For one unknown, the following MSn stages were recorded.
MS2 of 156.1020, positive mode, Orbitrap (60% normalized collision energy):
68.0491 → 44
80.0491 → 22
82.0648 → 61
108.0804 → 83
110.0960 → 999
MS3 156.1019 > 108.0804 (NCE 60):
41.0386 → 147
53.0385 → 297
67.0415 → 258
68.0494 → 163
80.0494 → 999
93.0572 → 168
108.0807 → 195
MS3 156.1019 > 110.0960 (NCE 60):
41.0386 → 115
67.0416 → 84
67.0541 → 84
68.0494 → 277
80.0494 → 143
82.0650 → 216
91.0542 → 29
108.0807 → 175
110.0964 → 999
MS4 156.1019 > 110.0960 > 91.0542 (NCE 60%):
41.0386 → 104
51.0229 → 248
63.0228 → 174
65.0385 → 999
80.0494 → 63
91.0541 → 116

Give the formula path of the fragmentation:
C8H14NO2+ -(CH4O2)-> C7H10N+
C8H14NO2+ -(CH2O2)-> C7H12N+ -(H5N)-> C7H7+
Question: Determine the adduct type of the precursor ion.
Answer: [M+H]+
Question: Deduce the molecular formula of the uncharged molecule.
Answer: C8H13NO2
Question: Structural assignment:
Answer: O=C(O)C12CCCN1CCC2
